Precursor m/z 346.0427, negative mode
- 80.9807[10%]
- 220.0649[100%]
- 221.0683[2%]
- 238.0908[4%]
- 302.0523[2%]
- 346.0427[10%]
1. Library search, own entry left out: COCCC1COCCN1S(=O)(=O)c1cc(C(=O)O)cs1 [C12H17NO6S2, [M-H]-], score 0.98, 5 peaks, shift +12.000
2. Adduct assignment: [M-H]-
3. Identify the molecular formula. C13H17NO6S2
4. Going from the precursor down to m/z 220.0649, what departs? C5H2O2S
5. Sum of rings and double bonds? 6
6. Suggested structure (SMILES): O=C(O)c1csc(S(=O)(=O)N2CCOC3(CCOCC3)C2)c1
7. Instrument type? Bruker timsTOF Pro 2
8. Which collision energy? 20 eV
9. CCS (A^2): 181.9
